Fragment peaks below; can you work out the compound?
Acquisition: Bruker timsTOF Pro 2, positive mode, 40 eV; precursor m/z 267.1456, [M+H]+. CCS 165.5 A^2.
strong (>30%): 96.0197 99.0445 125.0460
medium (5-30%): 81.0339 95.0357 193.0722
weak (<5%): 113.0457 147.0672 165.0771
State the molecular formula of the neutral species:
C12H18N4O3
Propose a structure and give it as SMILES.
CC(C)(C)n1cnc(C(=O)NCC2(C(=O)O)CC2)n1
